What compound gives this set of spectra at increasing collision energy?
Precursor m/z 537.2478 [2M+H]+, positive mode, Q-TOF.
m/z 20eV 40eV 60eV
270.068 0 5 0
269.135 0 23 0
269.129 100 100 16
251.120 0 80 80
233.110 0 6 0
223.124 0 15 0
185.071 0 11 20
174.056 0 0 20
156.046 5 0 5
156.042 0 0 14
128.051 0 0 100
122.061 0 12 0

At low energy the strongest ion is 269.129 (C16H17N2O2+), but at high energy 128.051 (C9H6N+) outgrows it.
Question: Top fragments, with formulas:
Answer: 269.129 C16H17N2O2+, 223.124 C15H15N2+, 185.071 C11H9N2O+, 128.051 C9H6N+, 122.061 C7H8NO+
Question: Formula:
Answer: C16H16N2O2
Question: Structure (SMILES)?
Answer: N1(C(=O)c2nccc3ccccc23)CC(O)C2(CC2)C1
Question: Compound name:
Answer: 5-(isoquinoline-1-carbonyl)-5-azaspiro[2.4]heptan-7-ol
